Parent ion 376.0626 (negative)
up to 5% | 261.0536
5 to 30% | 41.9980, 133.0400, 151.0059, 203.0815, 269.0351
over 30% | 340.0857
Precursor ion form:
[M+Cl]-
Molecular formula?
C18H16ClN3O2
Major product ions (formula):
340.0857 C18H15ClN3O2-; 261.0536 C15H7N3O2-; 41.9980 CNO-
Annotated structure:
CC(C)C(=O)Nc1ccc(-c2nc(-c3ccc(Cl)cc3)no2)cc1
MS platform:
Orbitrap ID-X
CE:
NCE 15/20/60 merged
